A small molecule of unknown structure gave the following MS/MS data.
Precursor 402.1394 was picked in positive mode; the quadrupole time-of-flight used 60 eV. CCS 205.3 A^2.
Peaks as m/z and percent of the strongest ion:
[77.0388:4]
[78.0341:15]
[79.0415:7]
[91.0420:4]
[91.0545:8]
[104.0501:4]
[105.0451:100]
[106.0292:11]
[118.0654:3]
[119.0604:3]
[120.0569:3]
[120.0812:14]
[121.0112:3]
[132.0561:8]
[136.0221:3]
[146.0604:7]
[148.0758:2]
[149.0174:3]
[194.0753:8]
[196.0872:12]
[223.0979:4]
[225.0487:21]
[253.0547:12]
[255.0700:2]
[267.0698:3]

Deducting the [M+H]+ adduct from the precursor gives 402.1394 - 1.0073 = 401.1321 Da.
A 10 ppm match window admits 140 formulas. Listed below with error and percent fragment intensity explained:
C19H20FN5O2S -0.1 ppm, 100%
C20H24N3O2PS -1.4 ppm, 99%
C21H24ClN3OS -1.8 ppm, 99%
C16H18F3N5O4 +2.6 ppm, 99%
C22H19N5OS +2.7 ppm, 100%
Both C22H19N5OS and C19H20FN5O2S annotate the same product ions, yet the formula is C22H19N5OS (+2.7 ppm, RDBE 16).
Top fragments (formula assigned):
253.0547 C13H9N4S+, loss of C9H11NO
223.0979 C13H11N4+, loss of C9H9NOS
146.0604 C9H8NO+, loss of C13H12N4S
120.0812 C8H10N+, loss of C14H10N4OS
104.0501 C7H6N+, loss of C15H14N4OS
91.0545 C7H7+, loss of C15H13N5OS
91.0420 C6H5N+, loss of C16H15N4OS
79.0415 C5H5N+, loss of C17H15N4OS
78.0341 C5H4N+, loss of C17H16N4OS
The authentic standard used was N-methyl-N-phenyl-2-{[4-phenyl-5-(pyridin-4-yl)-4H-1,2,4-triazol-3-yl]sulfanyl}acetamide, C22H19N5OS, SMILES c1cccc(-n2c(SCC(=O)N(C)c3ccccc3)nnc2-c2ccncc2)c1.
